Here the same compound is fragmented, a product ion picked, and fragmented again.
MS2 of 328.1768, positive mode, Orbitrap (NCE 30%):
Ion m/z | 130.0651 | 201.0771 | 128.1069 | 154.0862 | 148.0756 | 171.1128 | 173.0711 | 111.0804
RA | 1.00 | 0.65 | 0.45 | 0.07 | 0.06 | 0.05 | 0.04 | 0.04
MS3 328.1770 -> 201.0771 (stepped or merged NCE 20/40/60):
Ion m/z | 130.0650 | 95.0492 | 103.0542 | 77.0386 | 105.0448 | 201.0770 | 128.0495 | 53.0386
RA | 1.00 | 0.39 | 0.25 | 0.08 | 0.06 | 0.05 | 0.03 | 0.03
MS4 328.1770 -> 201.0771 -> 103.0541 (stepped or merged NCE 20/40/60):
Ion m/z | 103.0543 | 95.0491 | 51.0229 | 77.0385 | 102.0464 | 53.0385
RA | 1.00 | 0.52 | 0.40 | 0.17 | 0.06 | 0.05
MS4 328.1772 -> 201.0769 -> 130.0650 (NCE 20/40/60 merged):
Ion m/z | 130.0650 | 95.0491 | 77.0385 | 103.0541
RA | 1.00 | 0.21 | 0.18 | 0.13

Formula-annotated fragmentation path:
C17H22N5O2+ -(C7H13NO)-> C10H9N4O+
ADDUCT: [M+H]+
FORMULA: C17H21N5O2
SMILES: O=C(NCc1cn(-c2ccccc2)nn1)N1CCC2(CCOC2)C1
